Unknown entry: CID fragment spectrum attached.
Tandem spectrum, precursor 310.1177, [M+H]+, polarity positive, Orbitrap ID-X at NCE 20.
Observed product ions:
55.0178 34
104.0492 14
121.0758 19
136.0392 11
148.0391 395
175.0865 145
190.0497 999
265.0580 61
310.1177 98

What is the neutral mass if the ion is [M+H]+? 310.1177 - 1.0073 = 309.1104 Da.
Even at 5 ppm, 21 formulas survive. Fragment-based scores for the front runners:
C17H15N3O3 -3.0 ppm, 96%
C8H17FN7O3P -3.3 ppm, 73%
C9H17ClFN7O2 -3.9 ppm, 71%
Top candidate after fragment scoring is C17H15N3O3 at -3.0 ppm with RDBE 12.
The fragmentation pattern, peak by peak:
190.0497 C10H8NO3+, loss of C7H8N2
175.0865 C10H11N2O+, loss of C7H5NO2
148.0391 C8H6NO2+, loss of C9H10N2O
55.0178 C3H3O+, loss of C14H13N3O2
Record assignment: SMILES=O=C(CCn1c(=O)oc2ccccc21)NN=Cc1ccccc1; formula=C17H15N3O3
Stereochemistry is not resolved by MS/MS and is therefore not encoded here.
